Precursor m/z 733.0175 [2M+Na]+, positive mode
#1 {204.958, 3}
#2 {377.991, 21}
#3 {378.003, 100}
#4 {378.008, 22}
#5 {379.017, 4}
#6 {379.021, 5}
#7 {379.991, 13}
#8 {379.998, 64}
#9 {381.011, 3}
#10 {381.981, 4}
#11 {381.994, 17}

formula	C14H11Cl2N3O4
smiles	N(C(=O)Cn1ncc(Cl)c(Cl)c1=O)c1ccc2c(c1)OCCO2
instrument	Bruker timsTOF Pro 2
collision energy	40 eV
ccs	243.8
